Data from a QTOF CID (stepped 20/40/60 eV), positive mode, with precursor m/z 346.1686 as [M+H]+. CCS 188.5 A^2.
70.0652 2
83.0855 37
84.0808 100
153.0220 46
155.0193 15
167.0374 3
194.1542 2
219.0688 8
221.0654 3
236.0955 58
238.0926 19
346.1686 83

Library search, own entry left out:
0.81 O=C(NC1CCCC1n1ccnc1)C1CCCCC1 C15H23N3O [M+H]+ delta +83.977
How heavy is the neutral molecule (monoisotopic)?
345.1608
Formulas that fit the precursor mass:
C19H24ClN3O (+1.5 ppm), C17H28FNOS2 (+4.9 ppm), C12H18F3N9 (-7.0 ppm), C10H25F2N7S2 (+9.4 ppm), C11H25ClFN5O4 (+9.9 ppm); 47 CHNOPSFCl formulas within 10 ppm
Molecular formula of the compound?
C19H24ClN3O
Which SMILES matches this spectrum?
O=C(C1CCCCC1)N1CCCCC1c1nc2cc(Cl)ccc2[nH]1
